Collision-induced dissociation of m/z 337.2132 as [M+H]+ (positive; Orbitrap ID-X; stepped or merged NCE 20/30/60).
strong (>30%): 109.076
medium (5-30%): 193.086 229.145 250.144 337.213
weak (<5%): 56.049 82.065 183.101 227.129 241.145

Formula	C19H24N6
Rdbe	11
Smiles	Cc1c(CN2CCC(c3nncn3-c3ccccc3)CC2)cnn1C
